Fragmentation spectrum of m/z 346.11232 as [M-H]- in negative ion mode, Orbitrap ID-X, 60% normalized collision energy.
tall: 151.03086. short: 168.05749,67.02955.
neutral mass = 347.1194
formula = C16H15F2N5O2
precursor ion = C16H14F2N5O2-
smiles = Cc1nc(N2CCN(c3nc4ccc(F)cc4o3)CC2)[nH]c(=O)c1F
name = 5-fluoro-2-[4-(6-fluoro-1,3-benzoxazol-2-yl)piperazin-1-yl]-6-methyl-3,4-dihydropyrimidin-4-one
